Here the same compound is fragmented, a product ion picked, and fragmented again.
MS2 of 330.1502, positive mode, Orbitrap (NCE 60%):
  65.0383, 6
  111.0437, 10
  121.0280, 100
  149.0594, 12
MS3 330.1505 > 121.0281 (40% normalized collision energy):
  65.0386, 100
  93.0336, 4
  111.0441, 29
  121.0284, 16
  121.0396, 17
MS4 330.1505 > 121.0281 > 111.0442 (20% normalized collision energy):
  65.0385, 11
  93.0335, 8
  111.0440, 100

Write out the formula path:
C19H21FNO3+ -(C12H16FNO)-> C7H5O2+
Question: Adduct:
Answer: [M+H]+
Question: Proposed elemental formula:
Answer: C19H20FNO3
Question: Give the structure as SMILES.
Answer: CCOc1ccc(C(=O)N2CCOC(c3cccc(F)c3)C2)cc1
